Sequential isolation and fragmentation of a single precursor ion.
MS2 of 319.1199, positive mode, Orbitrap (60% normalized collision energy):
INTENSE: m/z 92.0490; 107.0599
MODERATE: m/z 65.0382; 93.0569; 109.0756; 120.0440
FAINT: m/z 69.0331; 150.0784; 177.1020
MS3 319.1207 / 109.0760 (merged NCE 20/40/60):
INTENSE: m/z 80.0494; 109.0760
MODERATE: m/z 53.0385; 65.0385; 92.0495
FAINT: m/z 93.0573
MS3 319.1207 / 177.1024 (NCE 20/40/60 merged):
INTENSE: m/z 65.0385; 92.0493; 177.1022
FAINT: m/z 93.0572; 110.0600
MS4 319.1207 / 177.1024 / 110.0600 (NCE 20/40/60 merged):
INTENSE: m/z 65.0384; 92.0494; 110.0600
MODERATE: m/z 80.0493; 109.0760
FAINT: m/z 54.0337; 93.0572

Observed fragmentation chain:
C17H20ClN2O2+, minus C11H11ClO2 gives C6H9N2+
C17H20ClN2O2+, minus C7H7ClO gives C10H13N2O+
Adduct: [M+H]+
Formula: C17H19ClN2O2
Smiles: c1cncc(CNC(=O)CCCOc2ccc(Cl)cc2C)c1
